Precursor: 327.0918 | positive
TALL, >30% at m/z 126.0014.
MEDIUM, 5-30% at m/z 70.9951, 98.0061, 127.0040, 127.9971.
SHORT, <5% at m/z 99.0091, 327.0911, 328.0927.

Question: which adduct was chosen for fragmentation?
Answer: [M+H]+
Question: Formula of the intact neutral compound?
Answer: C16H14N4O2S
Question: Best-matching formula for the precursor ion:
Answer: C16H15N4O2S+
Question: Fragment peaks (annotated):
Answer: 98.0061 C4H4NS+
Question: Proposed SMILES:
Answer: Cc1ncsc1-c1nc(-c2cccc(NC(=O)C3CC3)c2)no1
Question: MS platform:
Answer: Bruker timsTOF Pro 2
Question: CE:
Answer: 20/40/60 eV combined
Question: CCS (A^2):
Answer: 183.7
